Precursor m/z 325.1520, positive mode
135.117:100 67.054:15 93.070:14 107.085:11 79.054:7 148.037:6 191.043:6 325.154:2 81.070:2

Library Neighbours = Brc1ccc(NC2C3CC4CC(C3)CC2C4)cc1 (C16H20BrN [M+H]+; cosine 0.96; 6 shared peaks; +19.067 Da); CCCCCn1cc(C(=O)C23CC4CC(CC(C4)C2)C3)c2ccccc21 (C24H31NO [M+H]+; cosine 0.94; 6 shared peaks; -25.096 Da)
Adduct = [M+H]+
Formula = C17H19F3N2O
Rdbe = 8
Smiles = C12(NC(=O)Nc3ccc(F)c(F)c3F)CC3CC(CC(C3)C1)C2
Instrument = Orbitrap ID-X
Collision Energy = 45% (normalized)
